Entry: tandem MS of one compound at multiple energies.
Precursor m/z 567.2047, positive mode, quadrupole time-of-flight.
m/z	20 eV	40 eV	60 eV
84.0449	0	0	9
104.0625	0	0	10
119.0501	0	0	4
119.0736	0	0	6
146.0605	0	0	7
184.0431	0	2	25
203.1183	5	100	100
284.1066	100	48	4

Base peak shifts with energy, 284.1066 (C12H18N3O3S+) first, then 203.1183 (C12H15N2O+) at the top of the ramp.
Question: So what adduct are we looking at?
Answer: [2M+H]+
Question: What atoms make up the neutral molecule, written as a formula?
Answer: C12H17N3O3S
Question: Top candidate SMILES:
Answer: c1cc(CNC(=O)N2CCC2)ccc1CS(N)(=O)=O
Question: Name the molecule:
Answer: N-{[4-(sulfamoylmethyl)phenyl]methyl}azetidine-1-carboxamide
